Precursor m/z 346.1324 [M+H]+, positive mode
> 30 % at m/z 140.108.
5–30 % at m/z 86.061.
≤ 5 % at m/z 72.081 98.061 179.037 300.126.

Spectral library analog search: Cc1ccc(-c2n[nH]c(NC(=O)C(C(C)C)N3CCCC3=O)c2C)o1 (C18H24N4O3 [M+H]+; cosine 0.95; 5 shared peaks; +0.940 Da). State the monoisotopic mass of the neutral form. 345.1244. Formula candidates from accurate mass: C18H20ClN3O2 (+2.1 ppm), C12H27NO6S2 (-8.3 ppm), C16H19ClF3N3 (+9.2 ppm); 67 CHNOPSFCl formulas within 10 ppm. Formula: C18H20ClN3O2. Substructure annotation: amide, lactam, benzene ring, pyridine, aryl chloride. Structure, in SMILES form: CC(C)C(C(=O)Nc1ccc2c(Cl)cccc2n1)N1CCCC1=O. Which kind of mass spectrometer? Bruker timsTOF Pro 2. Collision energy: 40 eV. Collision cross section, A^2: 181.8.
